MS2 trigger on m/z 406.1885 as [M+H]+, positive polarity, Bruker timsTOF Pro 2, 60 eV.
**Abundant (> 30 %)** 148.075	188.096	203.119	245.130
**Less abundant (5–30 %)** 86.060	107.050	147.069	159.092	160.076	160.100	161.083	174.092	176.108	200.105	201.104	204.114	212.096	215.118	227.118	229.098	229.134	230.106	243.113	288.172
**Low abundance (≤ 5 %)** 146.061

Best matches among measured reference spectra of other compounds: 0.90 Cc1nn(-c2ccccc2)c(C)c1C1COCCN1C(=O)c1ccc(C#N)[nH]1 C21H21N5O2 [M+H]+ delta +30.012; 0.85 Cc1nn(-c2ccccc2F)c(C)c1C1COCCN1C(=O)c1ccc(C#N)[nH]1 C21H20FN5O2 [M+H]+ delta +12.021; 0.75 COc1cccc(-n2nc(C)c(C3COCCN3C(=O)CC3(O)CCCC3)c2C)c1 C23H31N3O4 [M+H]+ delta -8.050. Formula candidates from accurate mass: C13H25FN9O3P (+2.5 ppm), C22H23N5O3 (+2.8 ppm), C22H28FNO3S (+9.5 ppm); 106 CHNOPSFCl formulas within 10 ppm. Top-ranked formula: C22H23N5O3. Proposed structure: COc1cccc(-n2nc(C)c(C3COCCN3C(=O)c3ccc(C#N)[nH]3)c2C)c1. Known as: 5-{3-[1-(3-methoxyphenyl)-3,5-dimethyl-1H-pyrazol-4-yl]morpholine-4-carbonyl}-1H-pyrrole-2-carbonitrile.
